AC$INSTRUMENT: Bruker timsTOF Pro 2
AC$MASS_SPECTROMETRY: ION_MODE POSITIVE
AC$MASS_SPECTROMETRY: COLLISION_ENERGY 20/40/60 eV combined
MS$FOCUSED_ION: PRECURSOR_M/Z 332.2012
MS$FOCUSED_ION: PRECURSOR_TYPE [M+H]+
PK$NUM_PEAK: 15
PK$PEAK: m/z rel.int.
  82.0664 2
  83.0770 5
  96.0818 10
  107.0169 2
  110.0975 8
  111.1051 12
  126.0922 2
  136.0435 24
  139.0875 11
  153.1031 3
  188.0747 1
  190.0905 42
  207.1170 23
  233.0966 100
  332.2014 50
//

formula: C15H29N3O3S
smiles: CS(=O)(=O)CCN1CCC(NC(=O)NC2CCCCC2)CC1
